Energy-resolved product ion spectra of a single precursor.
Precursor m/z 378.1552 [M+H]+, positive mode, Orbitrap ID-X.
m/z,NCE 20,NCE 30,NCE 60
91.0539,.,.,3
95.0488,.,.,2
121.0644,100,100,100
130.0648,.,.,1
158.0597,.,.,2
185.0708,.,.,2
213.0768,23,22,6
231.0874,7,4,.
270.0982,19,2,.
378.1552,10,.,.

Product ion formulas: 270.0982 C13H12N5O2+; 121.0644 C8H9O+
Deduce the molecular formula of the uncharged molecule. C20H19N5O3
Report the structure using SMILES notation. c1(=O)c2c(Nc3ccccc3)[nH]nc2n(Cc2ccc(OC)cc2)c(=O)n1C
